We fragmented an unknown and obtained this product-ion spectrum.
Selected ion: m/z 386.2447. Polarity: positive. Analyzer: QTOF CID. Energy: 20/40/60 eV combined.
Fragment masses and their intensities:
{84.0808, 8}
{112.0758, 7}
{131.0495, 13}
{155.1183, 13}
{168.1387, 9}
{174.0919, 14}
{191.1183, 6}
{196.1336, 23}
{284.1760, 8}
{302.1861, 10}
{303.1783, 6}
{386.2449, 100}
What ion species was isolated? [M+H]+. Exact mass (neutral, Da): 385.2365. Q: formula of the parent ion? C22H32N3O3+. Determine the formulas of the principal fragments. 302.1861 C17H24N3O2+, 196.1336 C11H18NO2+, 174.0919 C11H12NO+, 155.1183 C8H15N2O+, 131.0495 C9H7O+. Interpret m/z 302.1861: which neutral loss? C5H8O. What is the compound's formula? C22H31N3O3. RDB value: 9. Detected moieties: amide; lactam; benzene ring; piperidine. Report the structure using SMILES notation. CC(C)(C)C(=O)N1CCCC(C(=O)N2CCNC(=O)CC2c2ccccc2)C1.
